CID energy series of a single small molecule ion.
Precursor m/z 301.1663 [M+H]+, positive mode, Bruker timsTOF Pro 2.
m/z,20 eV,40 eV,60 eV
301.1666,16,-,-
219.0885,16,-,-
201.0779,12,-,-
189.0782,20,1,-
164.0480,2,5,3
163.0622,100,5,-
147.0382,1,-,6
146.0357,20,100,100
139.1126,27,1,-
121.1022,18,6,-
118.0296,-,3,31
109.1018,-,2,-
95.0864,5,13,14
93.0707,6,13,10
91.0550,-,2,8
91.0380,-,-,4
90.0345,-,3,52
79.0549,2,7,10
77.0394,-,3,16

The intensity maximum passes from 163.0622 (C7H7N4O+) at low energy to 146.0357 (C7H4N3O+) at high energy.
Major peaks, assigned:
219.0885 C10H11N4O2+, 201.0779 C10H9N4O+, 189.0782 C9H9N4O+, 163.0622 C7H7N4O+, 146.0357 C7H4N3O+, 139.1126 C9H15O+, 121.1022 C9H13+, 95.0864 C7H11+
Which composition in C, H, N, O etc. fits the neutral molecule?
C16H20N4O2
Give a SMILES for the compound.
O=C(NC1CCOC2(CCCC2)C1)c1cccc2nn[nH]c12
